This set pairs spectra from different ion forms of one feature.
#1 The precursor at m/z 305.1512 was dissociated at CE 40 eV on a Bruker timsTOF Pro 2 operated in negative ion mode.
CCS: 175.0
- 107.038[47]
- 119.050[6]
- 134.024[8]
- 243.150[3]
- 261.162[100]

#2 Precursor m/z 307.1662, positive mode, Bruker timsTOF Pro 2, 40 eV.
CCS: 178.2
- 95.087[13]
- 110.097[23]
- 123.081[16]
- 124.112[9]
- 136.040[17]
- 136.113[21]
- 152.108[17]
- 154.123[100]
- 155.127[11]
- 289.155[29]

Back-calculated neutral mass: 306.1585 from 305.1512 as [M-H]-; 306.1589 from 307.1662 as [M+H]+.
Formula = C16H22N2O4
Fragments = from the [M+H]+ precursor, 289.155 C16H21N2O3+; 154.123 C9H16NO+; 152.108 C9H14NO+; 136.113 C9H14N+; 110.097 C7H12N+
Smiles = Oc1ccc(NC(=O)CCC2CCCCN2C)cc1C(=O)O
